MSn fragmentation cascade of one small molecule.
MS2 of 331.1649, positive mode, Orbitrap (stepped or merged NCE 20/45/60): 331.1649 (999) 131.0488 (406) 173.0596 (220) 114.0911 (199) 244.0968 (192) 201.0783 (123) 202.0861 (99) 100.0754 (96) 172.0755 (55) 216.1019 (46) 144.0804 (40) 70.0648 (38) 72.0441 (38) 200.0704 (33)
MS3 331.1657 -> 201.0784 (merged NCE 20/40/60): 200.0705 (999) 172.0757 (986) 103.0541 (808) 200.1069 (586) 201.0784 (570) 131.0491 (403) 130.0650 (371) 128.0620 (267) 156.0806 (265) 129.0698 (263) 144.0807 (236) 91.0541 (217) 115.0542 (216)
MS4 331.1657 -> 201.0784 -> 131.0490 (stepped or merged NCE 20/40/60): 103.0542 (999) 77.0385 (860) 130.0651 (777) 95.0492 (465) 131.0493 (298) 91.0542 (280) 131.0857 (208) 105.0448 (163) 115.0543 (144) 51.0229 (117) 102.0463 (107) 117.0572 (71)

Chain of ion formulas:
C18H23N2O4+ -(C6H12NO2)-> C12H11NO2+ -(C3H4NO)-> C9H7O+
Adduct	[M+H]+
Formula	C18H22N2O4
Smiles	C1(C(C)=O)=C(O)C(=O)N(CCN2CCOCC2)C1c1ccccc1
